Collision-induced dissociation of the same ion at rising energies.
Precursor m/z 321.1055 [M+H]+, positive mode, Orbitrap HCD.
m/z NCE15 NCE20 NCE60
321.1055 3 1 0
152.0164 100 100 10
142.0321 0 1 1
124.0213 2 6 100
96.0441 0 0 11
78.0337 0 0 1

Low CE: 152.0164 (C7H6NOS+) most intense. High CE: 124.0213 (C6H6NS+) most intense.
Identify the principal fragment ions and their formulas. 152.0164 C7H6NOS+; 124.0213 C6H6NS+
Formula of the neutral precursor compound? C19H16N2OS
Output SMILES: O=C(CSc1ccccn1)N(c1ccccc1)c1ccccc1
